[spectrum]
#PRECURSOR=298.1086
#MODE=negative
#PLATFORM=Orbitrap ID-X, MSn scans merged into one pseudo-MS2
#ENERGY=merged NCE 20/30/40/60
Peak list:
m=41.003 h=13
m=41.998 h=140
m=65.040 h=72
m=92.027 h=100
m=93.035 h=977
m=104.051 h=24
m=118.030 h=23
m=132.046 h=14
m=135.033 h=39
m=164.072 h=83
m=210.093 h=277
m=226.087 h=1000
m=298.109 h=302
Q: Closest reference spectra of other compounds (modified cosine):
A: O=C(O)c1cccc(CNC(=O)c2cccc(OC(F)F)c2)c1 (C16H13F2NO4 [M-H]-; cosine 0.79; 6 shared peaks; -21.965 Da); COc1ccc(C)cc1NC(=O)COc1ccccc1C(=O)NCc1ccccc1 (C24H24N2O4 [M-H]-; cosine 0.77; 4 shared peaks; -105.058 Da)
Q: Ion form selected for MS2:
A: [M-H]-
Q: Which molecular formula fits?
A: C17H17NO4
Q: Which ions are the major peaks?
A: 226.087 C14H12NO2-, 210.093 C14H12NO-, 93.035 C6H5O-
Q: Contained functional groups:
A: carboxylic acid; amide; benzene ring
Q: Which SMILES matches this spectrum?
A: CCOc1ccc(C(=O)NCc2cccc(C(=O)O)c2)cc1
